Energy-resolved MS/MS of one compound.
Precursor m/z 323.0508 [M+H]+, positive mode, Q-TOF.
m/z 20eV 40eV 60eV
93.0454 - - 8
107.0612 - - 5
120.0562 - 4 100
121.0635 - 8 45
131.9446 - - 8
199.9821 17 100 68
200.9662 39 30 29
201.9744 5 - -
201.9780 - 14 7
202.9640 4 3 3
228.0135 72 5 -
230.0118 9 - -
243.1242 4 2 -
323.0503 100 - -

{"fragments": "228.0135 C8H11BrN3+; 200.9662 C6H6BrN2O+; 199.9821 C6H7BrN3+", "formula": "C13H15BrN4O", "smiles": "CCN(C(=O)c1nn(C)c(C)c1Br)c1cccnc1"}
